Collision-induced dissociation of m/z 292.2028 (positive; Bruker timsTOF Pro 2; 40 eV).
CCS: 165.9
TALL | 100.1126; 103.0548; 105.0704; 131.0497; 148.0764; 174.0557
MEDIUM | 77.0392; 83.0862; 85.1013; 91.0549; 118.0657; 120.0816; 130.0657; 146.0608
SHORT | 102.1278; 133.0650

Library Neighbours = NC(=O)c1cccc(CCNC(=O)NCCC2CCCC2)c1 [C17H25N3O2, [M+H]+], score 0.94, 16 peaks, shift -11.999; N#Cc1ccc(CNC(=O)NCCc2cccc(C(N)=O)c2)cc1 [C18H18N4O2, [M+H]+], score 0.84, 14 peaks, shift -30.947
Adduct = [M+H]+
Formula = C16H25N3O2
Fragments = 148.0764 C9H10NO+, 131.0497 C9H7O+, 100.1126 C6H14N+
Diagnostic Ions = 91.0549 = benzyl/tropylium, 77.0392 = phenyl
Smiles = N(CCc1cccc(C(N)=O)c1)C(=O)NCC(CC)CC
